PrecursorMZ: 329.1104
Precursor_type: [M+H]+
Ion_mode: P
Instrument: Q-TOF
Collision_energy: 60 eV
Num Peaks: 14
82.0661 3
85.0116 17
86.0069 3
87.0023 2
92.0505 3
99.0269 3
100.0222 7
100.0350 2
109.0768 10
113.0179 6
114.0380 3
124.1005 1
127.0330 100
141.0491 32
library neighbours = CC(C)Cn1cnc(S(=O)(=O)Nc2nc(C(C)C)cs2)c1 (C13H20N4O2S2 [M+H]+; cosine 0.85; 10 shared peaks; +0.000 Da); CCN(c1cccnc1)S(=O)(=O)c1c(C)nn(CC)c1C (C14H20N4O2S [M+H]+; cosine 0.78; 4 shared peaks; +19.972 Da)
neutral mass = 328.1028
formula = C13H20N4O2S2
fragments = 141.0491 C6H9N2S+; 127.0330 C5H7N2S+; 113.0179 C4H5N2S+; 109.0768 C6H9N2+; 100.0222 C4H6NS+; 92.0505 C6H6N+
rdbe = 6
smiles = CCc1nc(NS(=O)(=O)c2cn(CC(C)C)cn2)sc1C
